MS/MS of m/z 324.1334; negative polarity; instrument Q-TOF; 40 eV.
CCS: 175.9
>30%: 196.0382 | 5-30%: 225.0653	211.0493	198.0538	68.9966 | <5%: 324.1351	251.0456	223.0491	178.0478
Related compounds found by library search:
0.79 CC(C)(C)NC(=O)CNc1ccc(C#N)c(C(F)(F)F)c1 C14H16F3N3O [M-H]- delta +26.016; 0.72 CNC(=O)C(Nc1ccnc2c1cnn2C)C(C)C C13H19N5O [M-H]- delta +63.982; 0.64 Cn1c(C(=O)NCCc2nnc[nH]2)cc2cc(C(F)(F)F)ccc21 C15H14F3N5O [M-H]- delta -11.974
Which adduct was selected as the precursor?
[M-H]-
Neutral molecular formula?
C16H18F3N3O
Main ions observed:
225.0653 C11H8F3N2-; 211.0493 C10H6F3N2-; 198.0538 C10H7F3N-; 196.0382 C10H5F3N-; 68.9966 CF3-
2D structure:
CC(C)(C)NC(=O)CNc1cc(C(F)(F)F)nc2ccccc12
